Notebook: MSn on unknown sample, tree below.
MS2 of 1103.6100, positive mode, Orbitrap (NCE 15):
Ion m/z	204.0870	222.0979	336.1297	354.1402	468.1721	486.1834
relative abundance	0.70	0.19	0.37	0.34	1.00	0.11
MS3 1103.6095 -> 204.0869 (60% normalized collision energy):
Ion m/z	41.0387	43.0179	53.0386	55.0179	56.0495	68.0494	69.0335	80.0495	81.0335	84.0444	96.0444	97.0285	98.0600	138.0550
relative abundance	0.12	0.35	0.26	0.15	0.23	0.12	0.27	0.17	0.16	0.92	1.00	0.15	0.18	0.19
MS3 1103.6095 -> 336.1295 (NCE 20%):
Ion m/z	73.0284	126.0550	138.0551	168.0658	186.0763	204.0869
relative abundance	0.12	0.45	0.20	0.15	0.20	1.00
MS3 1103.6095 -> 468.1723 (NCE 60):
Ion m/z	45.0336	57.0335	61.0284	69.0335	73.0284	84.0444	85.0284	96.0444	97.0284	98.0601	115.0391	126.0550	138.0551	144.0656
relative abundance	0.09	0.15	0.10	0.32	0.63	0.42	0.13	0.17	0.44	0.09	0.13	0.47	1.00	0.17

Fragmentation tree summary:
C54H91N2O21+ -(C36H61NO8)-> C18H30NO13+
Precursor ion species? [M+NH4]+
Proposed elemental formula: C54H87NO21
Annotation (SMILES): CC(=O)NC1C(OC2CCC3(C)C(CCC4(C)C3CC=C3C5CC(C)(C)CCC5(C(=O)OC5OC(CO)C(O)C(O)C5O)CCC34C)C2(C)C)OC(COC2OCC(O)C(O)C2OC2OCC(O)C(O)C2O)C(O)C1O
